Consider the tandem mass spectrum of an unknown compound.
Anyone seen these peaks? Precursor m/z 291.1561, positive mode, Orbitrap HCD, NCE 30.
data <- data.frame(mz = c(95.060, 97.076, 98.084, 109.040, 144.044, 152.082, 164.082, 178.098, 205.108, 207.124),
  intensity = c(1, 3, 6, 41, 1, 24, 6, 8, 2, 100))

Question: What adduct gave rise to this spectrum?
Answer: [M+H]+
Question: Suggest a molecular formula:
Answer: C13H18N6O2
Question: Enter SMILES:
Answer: Cc1nc(CN2CCN(C(=O)c3ccnn3C)CC2)no1
